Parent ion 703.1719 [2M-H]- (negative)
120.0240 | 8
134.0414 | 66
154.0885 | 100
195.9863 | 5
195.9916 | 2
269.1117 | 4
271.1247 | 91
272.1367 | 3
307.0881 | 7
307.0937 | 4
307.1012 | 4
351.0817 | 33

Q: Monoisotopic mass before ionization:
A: 352.0893
Q: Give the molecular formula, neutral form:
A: C16H17FN2O4S
Q: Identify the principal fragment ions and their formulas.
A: 134.0414 C8H5FN-
Q: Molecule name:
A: 2-[(2-cyano-4-fluorophenyl)methanesulfonyl]-octahydrocyclopenta[c]pyrrole-1-carboxylic acid
Q: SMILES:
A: N#Cc1cc(F)ccc1CS(=O)(=O)N1CC2CCCC2C1C(=O)O
Q: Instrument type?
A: Bruker timsTOF Pro 2
Q: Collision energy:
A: 60 eV
Q: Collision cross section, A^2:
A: 253.4
